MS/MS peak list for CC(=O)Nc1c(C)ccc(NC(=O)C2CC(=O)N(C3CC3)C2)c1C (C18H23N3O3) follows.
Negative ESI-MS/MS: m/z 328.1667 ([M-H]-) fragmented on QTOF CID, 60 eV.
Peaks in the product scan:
abundant (>30%)	159.093, 161.072, 135.093
less abundant (5-30%)	145.075, 144.068, 187.087, 171.092, 185.114, 185.111, 138.055, 118.067, 213.103
